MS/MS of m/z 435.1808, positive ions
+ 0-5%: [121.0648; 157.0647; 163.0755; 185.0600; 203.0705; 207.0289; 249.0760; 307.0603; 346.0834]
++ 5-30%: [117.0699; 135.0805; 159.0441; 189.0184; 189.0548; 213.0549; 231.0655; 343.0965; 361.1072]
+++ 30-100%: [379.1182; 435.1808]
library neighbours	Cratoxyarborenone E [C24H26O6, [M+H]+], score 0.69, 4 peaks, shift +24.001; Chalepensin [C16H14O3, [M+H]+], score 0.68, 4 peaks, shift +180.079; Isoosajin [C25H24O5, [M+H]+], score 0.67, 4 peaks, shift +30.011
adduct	[M+H]+
formula	C26H26O6
precursor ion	C26H27O6+
rdbe	14
class	Phenylpropanoids and polyketides > Isoflavonoids > Isoflavans
name	3-(2-Methoxy-4-hydroxyphenyl)-5-hydroxy-8,8-dimethyl-10-prenyl-4H,8H-benzo[1,2-b:5,4-b']dipyran-4-one
smiles	COc1cc(O)ccc1-c1coc2c(CC=C(C)C)c3c(c(O)c2c1=O)C=CC(C)(C)O3
instrument	Orbitrap ID-X
collision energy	NCE 20/30/60 merged
